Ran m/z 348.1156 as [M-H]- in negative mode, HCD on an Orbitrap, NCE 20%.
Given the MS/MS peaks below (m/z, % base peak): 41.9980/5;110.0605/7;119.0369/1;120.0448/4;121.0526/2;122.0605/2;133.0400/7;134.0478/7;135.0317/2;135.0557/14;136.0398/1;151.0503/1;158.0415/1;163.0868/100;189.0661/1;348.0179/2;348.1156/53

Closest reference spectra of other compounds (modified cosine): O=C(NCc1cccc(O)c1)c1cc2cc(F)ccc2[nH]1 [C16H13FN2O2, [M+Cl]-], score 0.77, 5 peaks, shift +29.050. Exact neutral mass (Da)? 349.1238. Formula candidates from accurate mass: C13H16FN9S (-1.3 ppm), C17H17F2N3O3 (-2.6 ppm), C9H25Cl2N7OS (+3.0 ppm); 41 CHNOPSFCl formulas within 5 ppm. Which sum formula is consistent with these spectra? C17H17F2N3O3. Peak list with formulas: 163.0868 C9H11N2O-, 135.0557 C7H7N2O-, 134.0478 C7H6N2O-, 133.0400 C7H5N2O-, 110.0605 C6H8NO-. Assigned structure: CC(C(=O)Nc1cccc(OC(F)F)c1)n1nc2c(cc1=O)CCC2.
